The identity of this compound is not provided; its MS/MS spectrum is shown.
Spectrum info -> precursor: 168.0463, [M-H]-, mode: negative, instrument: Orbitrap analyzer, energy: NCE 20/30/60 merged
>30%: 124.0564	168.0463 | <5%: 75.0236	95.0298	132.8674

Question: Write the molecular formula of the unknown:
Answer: C8H8FNO2
Question: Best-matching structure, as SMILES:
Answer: O=C(O)CNc1cccc(F)c1
